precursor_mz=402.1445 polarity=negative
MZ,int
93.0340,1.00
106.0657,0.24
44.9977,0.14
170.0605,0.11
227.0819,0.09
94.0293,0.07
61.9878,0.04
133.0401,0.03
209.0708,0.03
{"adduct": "[M+HCOO]-", "formula": "C22H19N3O2", "fragments": "227.0819 C13H11N2O2-; 170.0605 C11H8NO-; 133.0401 C7H5N2O-; 94.0293 C5H4NO-; 93.0340 C6H5O-", "rdbe": "15", "smiles": "CN(Cc1cc2ccccc2[nH]1)C(=O)c1cnccc1Oc1ccccc1", "instrument": "Orbitrap ID-X", "collision_energy": "60% (normalized)"}
